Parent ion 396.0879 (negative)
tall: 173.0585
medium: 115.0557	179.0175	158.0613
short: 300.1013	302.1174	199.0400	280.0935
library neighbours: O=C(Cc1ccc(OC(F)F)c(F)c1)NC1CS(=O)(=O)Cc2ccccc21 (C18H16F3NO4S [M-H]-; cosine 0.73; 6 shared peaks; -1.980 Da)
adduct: [M-H]-
candidate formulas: C19H18F3NO3S (-1.9 ppm), C19H24ClNO2S2 (+3.7 ppm), C13H15N7O8 (-7.6 ppm), C14H18F3N3O5S (+8.2 ppm), C17H15ClF3N5O (+8.7 ppm); 176 CHNOPSFCl formulas within 10 ppm
formula: C19H18F3NO3S
precursor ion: C19H17F3NO3S-
fragments: 179.0175 C9H7O2S-; 173.0585 C9H8F3-; 115.0557 C9H7-
smiles: O=C(Cc1cccc(CC(F)(F)F)c1)NC1CS(=O)(=O)Cc2ccccc21
instrument: Bruker timsTOF Pro 2
collision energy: 40 eV
ccs: 190.1
